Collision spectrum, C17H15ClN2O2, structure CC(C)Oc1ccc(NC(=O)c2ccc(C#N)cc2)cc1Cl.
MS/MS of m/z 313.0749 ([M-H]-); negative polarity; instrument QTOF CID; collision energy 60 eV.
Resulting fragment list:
strong (>30%): 167.9859
medium (5-30%): 89.0038 132.0093
weak (<5%): 139.9906
CCS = 177.4
